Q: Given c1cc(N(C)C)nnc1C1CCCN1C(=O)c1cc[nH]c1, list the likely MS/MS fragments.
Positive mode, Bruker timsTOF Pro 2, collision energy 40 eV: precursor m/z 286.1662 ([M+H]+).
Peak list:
94.0293 (13); 124.0877 (13); 132.0688 (8); 133.0781 (19)
161.0957 (26); 164.1190 (20); 176.1189 (100); 193.1456 (13)
